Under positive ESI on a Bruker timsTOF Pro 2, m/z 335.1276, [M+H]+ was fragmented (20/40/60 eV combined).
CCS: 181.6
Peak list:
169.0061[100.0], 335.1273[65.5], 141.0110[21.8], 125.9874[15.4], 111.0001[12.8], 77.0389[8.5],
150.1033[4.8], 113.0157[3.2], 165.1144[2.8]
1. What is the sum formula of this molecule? C16H19ClN4O2
2. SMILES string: C(=O)(c1ccc(Cl)c(OC)c1)N1CCCCC1c1n[nH]c(C)n1
3. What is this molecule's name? 1-(4-chloro-3-methoxybenzoyl)-2-(5-methyl-1H-1,2,4-triazol-3-yl)piperidine
